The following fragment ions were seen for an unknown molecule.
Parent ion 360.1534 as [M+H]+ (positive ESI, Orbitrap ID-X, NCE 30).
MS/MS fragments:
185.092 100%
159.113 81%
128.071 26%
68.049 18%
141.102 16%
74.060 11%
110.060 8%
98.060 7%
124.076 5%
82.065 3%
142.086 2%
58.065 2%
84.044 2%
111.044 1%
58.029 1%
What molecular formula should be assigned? C16H20F3N3O3. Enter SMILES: CNC(=O)CC1CN(C(=O)NCc2cccc(C(F)(F)F)c2)CC1O.
